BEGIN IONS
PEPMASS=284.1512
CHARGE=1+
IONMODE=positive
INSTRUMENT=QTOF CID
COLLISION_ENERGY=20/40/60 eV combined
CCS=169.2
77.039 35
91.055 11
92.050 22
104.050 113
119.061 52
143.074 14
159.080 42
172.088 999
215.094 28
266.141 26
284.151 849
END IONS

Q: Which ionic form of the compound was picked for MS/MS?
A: [M+H]+
Q: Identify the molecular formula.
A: C15H17N5O
Q: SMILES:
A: CC(C)(C#N)C(=O)NCCc1nc(-c2ccccc2)n[nH]1
